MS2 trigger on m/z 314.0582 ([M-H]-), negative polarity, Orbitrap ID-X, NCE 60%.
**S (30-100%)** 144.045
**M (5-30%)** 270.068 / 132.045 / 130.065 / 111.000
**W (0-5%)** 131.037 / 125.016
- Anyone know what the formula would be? C17H14ClNO3
- Candidate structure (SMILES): O=C(O)CN1C(=O)C(Cc2ccc(Cl)cc2)c2ccccc21
